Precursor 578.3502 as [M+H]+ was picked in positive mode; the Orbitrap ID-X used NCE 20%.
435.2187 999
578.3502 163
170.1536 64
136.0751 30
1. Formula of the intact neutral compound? C33H44FN5O3
2. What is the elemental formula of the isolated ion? C33H45FN5O3+
3. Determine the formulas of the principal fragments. 435.2187 C25H28FN4O2+; 170.1536 C10H20NO+
4. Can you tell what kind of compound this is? Benzenoids > Benzene and substituted derivatives > Benzoic acids and derivatives
5. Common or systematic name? Belizatinib
6. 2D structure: CC(C)NC(=O)C1CCC(n2c(NC(=O)c3ccc(F)cc3)nc3ccc(CN4CCC(C(C)(C)O)CC4)cc32)CC1
